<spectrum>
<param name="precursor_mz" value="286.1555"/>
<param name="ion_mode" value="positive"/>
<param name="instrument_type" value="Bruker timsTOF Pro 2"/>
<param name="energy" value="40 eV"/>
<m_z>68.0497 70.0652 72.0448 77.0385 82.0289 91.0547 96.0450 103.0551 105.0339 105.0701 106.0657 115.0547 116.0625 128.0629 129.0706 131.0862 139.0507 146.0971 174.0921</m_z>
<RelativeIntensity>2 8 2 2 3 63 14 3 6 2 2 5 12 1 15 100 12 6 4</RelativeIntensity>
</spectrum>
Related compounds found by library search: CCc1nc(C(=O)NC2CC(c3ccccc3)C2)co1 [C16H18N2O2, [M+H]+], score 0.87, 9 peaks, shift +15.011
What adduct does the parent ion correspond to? [M+H]+
Determine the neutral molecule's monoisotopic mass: 285.1477
What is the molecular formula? C16H19N3O2
Parent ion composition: C16H20N3O2+
Which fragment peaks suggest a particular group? 91.0547 = benzyl/tropylium, 70.0652 = pyrrolinium (proline/pyrrolidine immonium)
Structure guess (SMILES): Cc1cc(CNC(=O)N2CCCC2c2ccccc2)on1
